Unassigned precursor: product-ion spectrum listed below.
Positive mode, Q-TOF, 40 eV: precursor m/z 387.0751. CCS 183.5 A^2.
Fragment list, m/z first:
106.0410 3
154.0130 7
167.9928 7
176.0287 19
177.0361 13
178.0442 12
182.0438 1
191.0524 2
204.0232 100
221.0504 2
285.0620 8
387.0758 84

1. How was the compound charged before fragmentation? [M+H]+
2. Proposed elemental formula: C18H15FN4OS2
3. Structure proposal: Cc1nc(-c2ncccn2)sc1C(=O)N1CCCSc2ccc(F)cc21
